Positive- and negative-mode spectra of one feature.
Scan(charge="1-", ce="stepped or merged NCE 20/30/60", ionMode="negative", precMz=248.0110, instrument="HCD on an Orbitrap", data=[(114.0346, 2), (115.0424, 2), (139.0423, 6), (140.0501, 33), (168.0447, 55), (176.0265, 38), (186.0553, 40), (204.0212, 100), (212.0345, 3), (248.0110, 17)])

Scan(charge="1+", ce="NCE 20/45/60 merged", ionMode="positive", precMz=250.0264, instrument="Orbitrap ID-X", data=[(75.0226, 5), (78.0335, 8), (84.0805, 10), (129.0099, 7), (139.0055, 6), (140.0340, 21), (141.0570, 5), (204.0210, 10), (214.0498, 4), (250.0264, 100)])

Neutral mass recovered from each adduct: 249.0183 from 248.0110 as [M-H]-; 249.0191 from 250.0264 as [M+H]+.
{"formula": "C12H8ClNO3", "fragments": "from the [M-H]- precursor, 204.0212 C11H7ClNO-, 176.0265 C10H7ClN-, 168.0447 C11H6NO-, 140.0501 C10H6N-, 139.0423 C10H5N-", "smiles": "O=C(O)c1ccc(=O)n(-c2cccc(Cl)c2)c1", "name": "1-(3-chlorophenyl)-6-oxo-1,6-dihydropyridine-3-carboxylic acid"}
